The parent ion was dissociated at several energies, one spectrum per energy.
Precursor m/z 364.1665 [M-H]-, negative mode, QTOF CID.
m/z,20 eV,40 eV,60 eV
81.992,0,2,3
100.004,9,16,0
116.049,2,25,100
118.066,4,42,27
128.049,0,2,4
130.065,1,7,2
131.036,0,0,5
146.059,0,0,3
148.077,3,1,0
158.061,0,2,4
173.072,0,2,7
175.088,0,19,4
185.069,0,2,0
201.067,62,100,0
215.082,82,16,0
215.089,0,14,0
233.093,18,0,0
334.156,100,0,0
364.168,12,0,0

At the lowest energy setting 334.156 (C20H20N3O2-) is the base peak; at the highest, 116.049 (C8H6N-) is.
Q: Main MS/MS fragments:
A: 334.156 C20H20N3O2-, 233.093 C12H13N2O3-, 215.082 C12H11N2O2-, 201.067 C11H9N2O2-, 175.088 C10H11N2O-, 118.066 C8H8N-, 116.049 C8H6N-
Q: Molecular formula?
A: C21H23N3O3
Q: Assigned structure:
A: O=C(NCC(=O)N1CC(CO)c2ccccc21)N1CCc2ccccc2C1
